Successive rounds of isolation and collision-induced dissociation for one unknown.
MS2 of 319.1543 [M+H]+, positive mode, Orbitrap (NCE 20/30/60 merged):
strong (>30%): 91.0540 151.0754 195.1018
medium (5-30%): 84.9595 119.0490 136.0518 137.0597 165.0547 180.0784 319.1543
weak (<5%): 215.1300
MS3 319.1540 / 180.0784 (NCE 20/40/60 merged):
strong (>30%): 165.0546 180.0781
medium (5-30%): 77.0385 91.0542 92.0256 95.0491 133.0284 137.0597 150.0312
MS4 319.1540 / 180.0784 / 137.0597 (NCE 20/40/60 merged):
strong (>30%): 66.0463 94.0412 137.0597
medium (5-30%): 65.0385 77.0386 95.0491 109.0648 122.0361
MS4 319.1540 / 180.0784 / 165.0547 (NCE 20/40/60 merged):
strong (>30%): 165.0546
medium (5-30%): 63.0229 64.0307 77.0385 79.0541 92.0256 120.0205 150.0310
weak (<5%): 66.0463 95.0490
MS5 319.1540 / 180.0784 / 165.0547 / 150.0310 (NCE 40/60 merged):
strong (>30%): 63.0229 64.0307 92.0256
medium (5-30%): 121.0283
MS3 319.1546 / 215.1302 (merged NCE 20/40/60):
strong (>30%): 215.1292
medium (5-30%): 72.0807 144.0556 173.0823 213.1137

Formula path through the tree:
C18H23O5+, minus C8H11O2 gives C10H12O3+, minus C2H3O gives C8H9O2+
C18H23O5+, minus C8H11O2 gives C10H12O3+, minus CH3 gives C9H9O3+, minus CH3 gives C8H6O3+
1. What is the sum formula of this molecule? C18H22O5
2. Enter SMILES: C(Cc1cc(OC)c(OC)c(OC)c1)c1ccc(OC)c(O)c1
3. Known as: Erianin
4. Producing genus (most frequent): Dendrobium
